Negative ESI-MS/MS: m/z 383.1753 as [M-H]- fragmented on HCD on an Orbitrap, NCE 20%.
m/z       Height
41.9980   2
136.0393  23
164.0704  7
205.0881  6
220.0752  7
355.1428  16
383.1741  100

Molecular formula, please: C25H24N2O2. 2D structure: CCOc1ccccc1C(=O)NCC(c1ccccc1)c1c[nH]c2ccccc12.
